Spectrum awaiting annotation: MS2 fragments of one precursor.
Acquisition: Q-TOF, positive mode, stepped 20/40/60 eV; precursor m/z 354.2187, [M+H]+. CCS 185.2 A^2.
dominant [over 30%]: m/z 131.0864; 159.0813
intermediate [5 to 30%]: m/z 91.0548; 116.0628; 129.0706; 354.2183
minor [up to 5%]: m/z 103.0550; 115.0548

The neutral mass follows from [M+H]+ as 354.2187 - 1.0073 = 353.2114 Da.
Exam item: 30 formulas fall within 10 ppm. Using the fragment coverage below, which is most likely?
C18H28FN3O3 -0.1 ppm, 100%
C21H27N3O2 +3.1 ppm, 100%
C16H28ClN7 +5.5 ppm, 100%
Fragment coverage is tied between C21H27N3O2 and C16H28ClN7; the assignment is C21H27N3O2 (+3.1 ppm, RDBE 10).
Peak-by-peak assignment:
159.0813 C11H11O+, loss of C10H17N3O
131.0864 C10H11+, loss of C11H17N3O2
129.0706 C10H9+, loss of C11H19N3O2
116.0628 C9H8+, loss of C12H20N3O2
91.0548 C7H7+, loss of C14H21N3O2; benzyl/tropylium
The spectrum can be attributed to 3-[5-(propan-2-yl)-1,2,4-oxadiazol-3-yl]-1-(5,6,7,8-tetrahydronaphthalene-1-carbonyl)piperidine, C21H27N3O2, C1CC(c2noc(C(C)C)n2)CN(C(=O)c2cccc3c2CCCC3)C1.
